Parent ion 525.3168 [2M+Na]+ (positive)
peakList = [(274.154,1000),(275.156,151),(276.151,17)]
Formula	C13H21N3O2
Rdbe	5
Instrument	Bruker timsTOF Pro 2
Collision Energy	60 eV
Ccs	239.9
